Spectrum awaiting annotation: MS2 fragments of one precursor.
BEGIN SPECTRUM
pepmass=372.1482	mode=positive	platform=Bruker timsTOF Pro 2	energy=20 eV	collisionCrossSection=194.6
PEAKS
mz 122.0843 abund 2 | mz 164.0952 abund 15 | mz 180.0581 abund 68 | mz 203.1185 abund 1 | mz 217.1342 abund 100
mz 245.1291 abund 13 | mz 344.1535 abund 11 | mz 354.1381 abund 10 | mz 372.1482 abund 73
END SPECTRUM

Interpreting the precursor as [M+H]+ gives M = 372.1482 - 1.0073, i.e. 371.1409 Da.
We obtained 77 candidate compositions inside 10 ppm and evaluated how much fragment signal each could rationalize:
C15H19F2N5O4 +1.1 ppm, 100%
C18H21N5O2S -1.8 ppm, 100%
C12H20F3N5O5 -2.0 ppm, 100%
C20H22ClN3O2 +2.3 ppm, 100%
Tied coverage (C20H22ClN3O2 / C15H19F2N5O4). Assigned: C20H22ClN3O2 | +2.3 ppm | RDBE 11
Top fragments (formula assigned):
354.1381 C20H21ClN3O+, loss of water (H2O)
344.1535 C19H23ClN3O+, loss of carbon monoxide (CO)
245.1291 C14H17N2O2+, loss of C6H6ClN
217.1342 C13H17N2O+, loss of C7H6ClNO
180.0581 C10H11ClN+, loss of C10H12N2O2
Substructure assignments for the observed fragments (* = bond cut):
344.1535 *C(CCCN(*)c1ccccc1Cl)Nc1ccc(NC(C)=O)c(C)c1
245.1291 *CCCC(Nc1ccc(NC(C)=O)c(C)c1)C(*)=O
217.1342 *CCCC(*)Nc1ccc(NC(C)=O)c(C)c1
Conclusion: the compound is CC(=O)Nc1ccc(NC2CCCN(c3ccccc3Cl)C2=O)cc1C, formula C20H22ClN3O2.
